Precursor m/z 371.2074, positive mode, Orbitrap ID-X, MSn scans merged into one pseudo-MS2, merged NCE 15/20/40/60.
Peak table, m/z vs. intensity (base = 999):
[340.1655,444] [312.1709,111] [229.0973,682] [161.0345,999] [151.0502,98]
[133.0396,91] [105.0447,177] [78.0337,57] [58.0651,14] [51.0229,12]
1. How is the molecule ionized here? [M+H]+
2. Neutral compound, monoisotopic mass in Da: 370.2005
3. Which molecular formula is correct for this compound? C20H26N4O3
4. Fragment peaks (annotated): 340.1655 C19H22N3O3+; 312.1709 C18H22N3O2+; 229.0973 C13H13N2O2+; 161.0345 C8H5N2O2+; 151.0502 C7H7N2O2+; 133.0396 C7H5N2O+; 105.0447 C6H5N2+; 78.0337 C5H4N+
5. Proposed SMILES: CNC(=O)C1CCCCN1C(=O)c1ccc2c(c1)[nH]c(=O)n2C1CCCC1
